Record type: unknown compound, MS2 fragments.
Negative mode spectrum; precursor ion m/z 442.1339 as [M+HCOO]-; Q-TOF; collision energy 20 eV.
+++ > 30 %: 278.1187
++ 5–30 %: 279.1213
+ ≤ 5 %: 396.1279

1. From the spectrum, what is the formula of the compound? C22H23NO4S
2. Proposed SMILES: Cc1ccc2occ(CC(=O)N(Cc3ccccc3)C3CCS(=O)(=O)C3)c2c1
